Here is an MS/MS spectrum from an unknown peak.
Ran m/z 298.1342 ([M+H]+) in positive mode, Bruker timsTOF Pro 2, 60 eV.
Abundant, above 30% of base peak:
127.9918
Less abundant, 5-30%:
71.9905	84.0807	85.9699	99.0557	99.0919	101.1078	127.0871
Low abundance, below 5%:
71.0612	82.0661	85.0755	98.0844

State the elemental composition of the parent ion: C12H20N5O2S+
Precursor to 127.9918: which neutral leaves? C9H18N2O
Provide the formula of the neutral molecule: C12H19N5O2S
Functional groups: amide, urea
Which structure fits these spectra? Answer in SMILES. CC(C)C(=O)N1CCCN(C(=O)Nc2cnns2)CC1
